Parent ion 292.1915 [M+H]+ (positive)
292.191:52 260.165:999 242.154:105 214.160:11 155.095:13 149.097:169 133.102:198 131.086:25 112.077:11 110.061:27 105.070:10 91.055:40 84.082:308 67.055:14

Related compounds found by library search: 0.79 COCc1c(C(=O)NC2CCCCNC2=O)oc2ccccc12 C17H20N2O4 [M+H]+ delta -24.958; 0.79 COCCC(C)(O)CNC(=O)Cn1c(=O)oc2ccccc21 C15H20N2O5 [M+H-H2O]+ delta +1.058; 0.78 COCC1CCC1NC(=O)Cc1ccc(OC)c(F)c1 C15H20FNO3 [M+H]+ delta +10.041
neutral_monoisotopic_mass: 291.1834
Formulas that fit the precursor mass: C14H26FNO4 (-1.2 ppm), C17H25NO3 (+2.7 ppm), C10H22FN7O2 (+8.0 ppm), C12H23F2N5O (-9.8 ppm); 10 CHNOPSFCl formulas within 10 ppm
Composition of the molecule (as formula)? C17H25NO3
Neutral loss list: CH4O (methanol) to 260.165
Diagnostic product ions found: 91.055 = benzyl/tropylium
Translate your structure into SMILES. C1CCC1(CNC(=O)C(C)(O)C(C)c1ccccc1)OC
Name: 2-hydroxy-N-[(1-methoxycyclobutyl)methyl]-2-methyl-3-phenylbutanamide
Which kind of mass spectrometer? Bruker timsTOF Pro 2
Energy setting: 20 eV
CCS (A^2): 169.1
